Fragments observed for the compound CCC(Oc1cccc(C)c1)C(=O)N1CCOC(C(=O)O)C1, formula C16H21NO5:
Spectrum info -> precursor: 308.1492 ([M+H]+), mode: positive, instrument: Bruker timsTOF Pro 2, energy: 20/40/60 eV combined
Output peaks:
MZ=86.0609|INT=30
MZ=91.0547|INT=29
MZ=109.0653|INT=5
MZ=121.0654|INT=40
MZ=130.0505|INT=19
MZ=132.0662|INT=25
MZ=149.0969|INT=100
MZ=154.0870|INT=5
MZ=158.0453|INT=5
MZ=200.0924|INT=11
MZ=308.1500|INT=18
Ion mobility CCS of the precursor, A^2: 171.0
